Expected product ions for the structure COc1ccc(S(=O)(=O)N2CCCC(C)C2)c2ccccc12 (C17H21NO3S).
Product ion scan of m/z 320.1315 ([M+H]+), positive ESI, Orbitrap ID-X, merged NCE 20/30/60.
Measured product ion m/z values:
ABUNDANT [30-100%]: 145.0644; 157.0646; 173.0596; 175.0752; 221.0267
LESS ABUNDANT [5-30%]: 98.0962; 128.0617; 142.0409; 155.0599; 320.1306
LOW ABUNDANCE [0-5%]: 129.0694; 190.1338
